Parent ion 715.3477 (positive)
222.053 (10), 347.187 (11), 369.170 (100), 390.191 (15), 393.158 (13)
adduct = [2M+Na]+
formula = C18H23FN4O2
fragments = 222.053 C12H9NNaO2+
rdbe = 9
smiles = COc1cc(N2CCN(C(=O)c3cnn(C(C)C)c3)CC2)ccc1F
instrument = Bruker timsTOF Pro 2
collision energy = 40 eV
ccs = 270.5
